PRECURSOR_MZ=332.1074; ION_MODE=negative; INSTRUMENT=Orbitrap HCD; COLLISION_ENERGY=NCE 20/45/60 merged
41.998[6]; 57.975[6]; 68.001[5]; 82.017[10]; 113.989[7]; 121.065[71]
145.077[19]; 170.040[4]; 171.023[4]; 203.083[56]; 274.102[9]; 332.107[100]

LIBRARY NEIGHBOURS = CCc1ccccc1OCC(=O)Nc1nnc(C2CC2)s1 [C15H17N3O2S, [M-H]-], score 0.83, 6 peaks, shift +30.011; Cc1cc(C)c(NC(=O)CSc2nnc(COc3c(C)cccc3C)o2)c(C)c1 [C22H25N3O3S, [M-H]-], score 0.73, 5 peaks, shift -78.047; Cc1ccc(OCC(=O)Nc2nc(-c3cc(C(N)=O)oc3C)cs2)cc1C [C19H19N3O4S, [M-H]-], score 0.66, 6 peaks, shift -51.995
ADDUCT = [M-H]-
FORMULA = C16H19N3O3S
FRAGMENTS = 274.102 C14H16N3OS-, 170.040 C6H8N3OS-, 121.065 C8H9O-, 113.989 C3H2N2OS-, 41.998 CNO-
NAME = 2-(2,6-dimethylphenoxy)-N-(5-tetrahydro-2-furanyl-1,3,4-thiadiazol-2-yl)acetamide
SMILES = Cc1cccc(C)c1OCC(=O)Nc1nnc(C2CCCO2)s1
